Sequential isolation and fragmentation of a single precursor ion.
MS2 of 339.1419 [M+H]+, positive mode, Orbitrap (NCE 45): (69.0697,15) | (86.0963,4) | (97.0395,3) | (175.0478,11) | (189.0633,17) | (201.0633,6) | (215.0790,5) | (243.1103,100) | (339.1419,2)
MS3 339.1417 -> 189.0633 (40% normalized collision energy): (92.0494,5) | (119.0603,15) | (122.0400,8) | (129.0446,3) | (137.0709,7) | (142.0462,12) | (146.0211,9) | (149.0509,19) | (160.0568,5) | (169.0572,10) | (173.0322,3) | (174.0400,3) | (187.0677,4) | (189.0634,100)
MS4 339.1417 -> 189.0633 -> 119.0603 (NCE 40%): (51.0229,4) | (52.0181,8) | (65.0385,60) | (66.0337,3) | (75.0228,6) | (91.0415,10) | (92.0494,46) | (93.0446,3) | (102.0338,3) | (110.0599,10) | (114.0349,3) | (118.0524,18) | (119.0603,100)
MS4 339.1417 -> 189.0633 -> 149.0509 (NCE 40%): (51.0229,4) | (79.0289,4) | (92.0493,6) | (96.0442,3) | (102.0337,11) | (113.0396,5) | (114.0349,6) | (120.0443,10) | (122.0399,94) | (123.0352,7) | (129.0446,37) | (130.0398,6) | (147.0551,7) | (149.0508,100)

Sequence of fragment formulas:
C16H18F3N4O+ -(C8H10N2O)-> C8H8F3N2+ -(CHF3)-> C7H7N2+
C16H18F3N4O+ -(C8H10N2O)-> C8H8F3N2+ -(F2H2)-> C8H6FN2+
Formula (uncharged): C16H17F3N4O
Which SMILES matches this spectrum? FC(F)(F)c1cc(N2CCC(COc3cnccn3)CC2)ccn1
Exam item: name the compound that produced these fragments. 2-({1-[2-(trifluoromethyl)pyridin-4-yl]piperidin-4-yl}methoxy)pyrazine
